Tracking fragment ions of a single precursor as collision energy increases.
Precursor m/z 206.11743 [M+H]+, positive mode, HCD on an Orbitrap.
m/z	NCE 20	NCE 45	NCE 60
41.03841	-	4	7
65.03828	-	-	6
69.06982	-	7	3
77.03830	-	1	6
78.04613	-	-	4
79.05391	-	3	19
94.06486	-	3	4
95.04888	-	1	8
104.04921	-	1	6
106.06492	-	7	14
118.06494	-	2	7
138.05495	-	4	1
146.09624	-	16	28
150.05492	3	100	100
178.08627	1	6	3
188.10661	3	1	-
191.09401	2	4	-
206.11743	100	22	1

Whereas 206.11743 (C12H16NO2+) is the most intense fragment under gentle conditions, 150.05492 (C8H8NO2+) prevails under harsh ones.
Q: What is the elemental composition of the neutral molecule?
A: C12H15NO2
Q: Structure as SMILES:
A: O=C(O)c1ccc(N2CCCCC2)cc1
